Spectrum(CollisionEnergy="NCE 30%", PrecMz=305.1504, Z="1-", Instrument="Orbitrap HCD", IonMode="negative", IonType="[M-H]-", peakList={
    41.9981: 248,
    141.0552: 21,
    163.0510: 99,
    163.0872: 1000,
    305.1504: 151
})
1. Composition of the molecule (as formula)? C16H22N2O4
2. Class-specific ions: 41.9981 = cyanate
3. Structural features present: carboxylic acid; amide; pyridine
4. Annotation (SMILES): CC(C)c1ccc(C(=O)NC2(CC(=O)O)CCOCC2)nc1
